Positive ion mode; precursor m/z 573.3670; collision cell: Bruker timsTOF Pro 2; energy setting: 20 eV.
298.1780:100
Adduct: [2M+Na]+
Neutral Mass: 275.1885
Formula: C17H25NO2
Fragments: 298.1780 C17H25NNaO2+
